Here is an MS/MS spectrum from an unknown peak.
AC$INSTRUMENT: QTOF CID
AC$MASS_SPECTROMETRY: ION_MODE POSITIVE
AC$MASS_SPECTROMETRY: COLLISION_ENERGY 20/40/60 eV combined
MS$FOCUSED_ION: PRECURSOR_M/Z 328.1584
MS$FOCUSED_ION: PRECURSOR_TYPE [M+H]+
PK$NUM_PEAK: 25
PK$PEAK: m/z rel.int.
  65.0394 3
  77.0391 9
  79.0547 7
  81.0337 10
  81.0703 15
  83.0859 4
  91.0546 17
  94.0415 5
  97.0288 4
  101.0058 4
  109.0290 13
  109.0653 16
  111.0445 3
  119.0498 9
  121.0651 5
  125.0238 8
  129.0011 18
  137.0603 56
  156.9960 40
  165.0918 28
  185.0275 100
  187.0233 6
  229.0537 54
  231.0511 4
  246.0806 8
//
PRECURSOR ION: C16H26NO4S+
FRAGMENTS: 229.0537 C10H13O4S+, 185.0275 C8H9O3S+, 165.0918 C10H13O2+, 137.0603 C8H9O2+, 129.0011 C5H5O2S+
DIAGNOSTIC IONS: 77.0391 = phenyl
FORMULA: C16H25NO4S
RDBE: 5
SMILES: C(C)Oc1ccc(OCC)cc1S(=O)(=O)NC1CCCCC1
